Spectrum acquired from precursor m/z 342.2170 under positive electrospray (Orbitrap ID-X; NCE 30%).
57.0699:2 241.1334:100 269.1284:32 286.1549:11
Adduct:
[M+H]+
Formula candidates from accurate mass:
C12H31N5O4S (+0.1 ppm), C15H28ClN7 (+0.7 ppm), C20H27N3O2 (-1.8 ppm), C15H27F4N3O (+2.0 ppm), C14H32ClN3O4 (+4.7 ppm); 14 CHNOPSFCl formulas within 5 ppm
Predicted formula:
C20H27N3O2
Fragment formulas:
286.1549 C16H20N3O2+; 269.1284 C16H17N2O2+; 241.1334 C15H17N2O+
Top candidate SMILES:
Cc1cc2c(cc1C)N(CC(=O)NC(C)(C)C)C(=O)C1CCCC1=N2
